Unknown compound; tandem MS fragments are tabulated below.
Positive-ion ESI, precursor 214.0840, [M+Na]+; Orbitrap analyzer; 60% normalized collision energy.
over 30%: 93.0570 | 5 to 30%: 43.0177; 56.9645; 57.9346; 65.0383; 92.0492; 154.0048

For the [M+Na]+ case the neutral comes to 214.0840 - 22.9892 = 191.0948 Da.
Unambiguously C11H13NO2: the only formula within 5 ppm (+0.8 ppm, RDBE 6).
Going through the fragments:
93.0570 C6H7N+, loss of C5H6NaO2
92.0492 C6H6N+, loss of C5H7NaO2
ID: O=C(O)c1ccccc1N1CCCC1  FORMULA: C11H13NO2
Remember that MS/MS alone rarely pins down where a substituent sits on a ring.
